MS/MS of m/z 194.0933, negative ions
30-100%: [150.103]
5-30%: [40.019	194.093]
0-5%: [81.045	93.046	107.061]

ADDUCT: [M-H]-
CANDIDATE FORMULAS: C9H13N3O2 (-1.0 ppm)
FORMULA: C9H13N3O2
FRAGMENTS: 150.103 C8H12N3-; 107.061 C6H7N2-; 40.019 C2H2N-
NEUTRAL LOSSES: CO2 (carbon dioxide) to 150.103
SMILES: CN1CCCC1c1cc(C(=O)O)n[nH]1
INSTRUMENT: Orbitrap ID-X
COLLISION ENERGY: NCE 20
